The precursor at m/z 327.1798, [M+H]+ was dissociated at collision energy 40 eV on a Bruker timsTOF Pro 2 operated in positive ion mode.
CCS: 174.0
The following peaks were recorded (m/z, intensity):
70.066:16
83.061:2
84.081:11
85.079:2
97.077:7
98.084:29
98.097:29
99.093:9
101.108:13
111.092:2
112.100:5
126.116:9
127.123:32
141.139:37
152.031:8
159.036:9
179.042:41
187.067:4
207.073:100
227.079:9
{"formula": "C16H21F3N4", "rdbe": "7", "smiles": "CC(CNc1cc(C#N)ccc1C(F)(F)F)N1CCN(C)CC1", "name": "3-{[2-(4-methylpiperazin-1-yl)propyl]amino}-4-(trifluoromethyl)benzonitrile"}
